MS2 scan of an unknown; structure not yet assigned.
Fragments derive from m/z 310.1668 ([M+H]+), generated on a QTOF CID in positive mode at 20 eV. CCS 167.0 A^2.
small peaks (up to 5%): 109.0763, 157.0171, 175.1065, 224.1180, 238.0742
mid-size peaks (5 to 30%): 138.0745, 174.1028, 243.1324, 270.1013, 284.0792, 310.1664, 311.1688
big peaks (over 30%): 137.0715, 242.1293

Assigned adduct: [M+H]+. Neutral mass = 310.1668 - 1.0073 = 309.1595 Da.
Taking C17H19N5O from the 21 candidates at 10 ppm (+1.8 ppm error, RDBE 11).
What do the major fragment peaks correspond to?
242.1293 C14H16N3O+, loss of C3H4N2
174.1028 C10H12N3+, loss of C7H8N2O
137.0715 C7H9N2O+, loss of C10H11N3
Substructure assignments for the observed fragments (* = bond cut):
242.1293 *CCCC(=O)Nc1ccnn1-c1ccccc1C
174.1028 *Nc1ccnn1-c1ccccc1C
137.0715 *C(=O)CCCn1cccn1
The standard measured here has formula C17H19N5O and structure c1ccnn1CCCC(=O)Nc1ccnn1-c1ccccc1C.
